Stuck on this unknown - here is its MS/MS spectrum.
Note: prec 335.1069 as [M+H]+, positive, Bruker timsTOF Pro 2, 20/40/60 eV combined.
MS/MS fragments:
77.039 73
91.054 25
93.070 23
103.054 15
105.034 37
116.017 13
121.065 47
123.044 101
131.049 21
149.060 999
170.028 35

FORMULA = C16H18N2O4S
SMILES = N(Cc1ccc2c(c1)OCCO2)C(=O)CCn1c(C)csc1=O
NAME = N-[(2,3-dihydro-1,4-benzodioxin-6-yl)methyl]-3-(4-methyl-2-oxo-2,3-dihydro-1,3-thiazol-3-yl)propanamide
